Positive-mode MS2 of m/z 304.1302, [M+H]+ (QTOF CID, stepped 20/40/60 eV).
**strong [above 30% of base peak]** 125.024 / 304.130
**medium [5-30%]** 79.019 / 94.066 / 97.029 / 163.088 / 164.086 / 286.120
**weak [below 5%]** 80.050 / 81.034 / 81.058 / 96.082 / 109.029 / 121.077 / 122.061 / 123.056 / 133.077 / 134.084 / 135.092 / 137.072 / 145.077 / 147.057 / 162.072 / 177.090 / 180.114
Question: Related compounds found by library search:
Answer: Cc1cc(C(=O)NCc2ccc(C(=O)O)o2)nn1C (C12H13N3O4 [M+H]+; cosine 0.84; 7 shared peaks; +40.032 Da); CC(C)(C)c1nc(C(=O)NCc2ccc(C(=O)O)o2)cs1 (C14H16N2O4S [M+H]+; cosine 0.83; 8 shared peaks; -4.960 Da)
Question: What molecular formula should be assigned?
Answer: C15H17N3O4
Question: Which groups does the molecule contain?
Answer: carboxylic acid, amide, furan, pyrimidine
Question: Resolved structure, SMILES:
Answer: c1nc(C)nc(C(C)C)c1C(=O)NCc1ccc(C(=O)O)o1
